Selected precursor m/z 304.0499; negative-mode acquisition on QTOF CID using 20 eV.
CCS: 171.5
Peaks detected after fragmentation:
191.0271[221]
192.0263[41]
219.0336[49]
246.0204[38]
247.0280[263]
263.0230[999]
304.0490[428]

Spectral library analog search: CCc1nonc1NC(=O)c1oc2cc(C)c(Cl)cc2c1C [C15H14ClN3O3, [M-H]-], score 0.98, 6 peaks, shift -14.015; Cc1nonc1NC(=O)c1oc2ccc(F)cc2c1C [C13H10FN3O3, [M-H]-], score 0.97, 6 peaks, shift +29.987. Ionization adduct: [M-H]-. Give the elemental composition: C14H12ClN3O3. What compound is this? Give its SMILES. Cc1cc2oc(C(=O)Nc3nonc3C)c(C)c2cc1Cl.
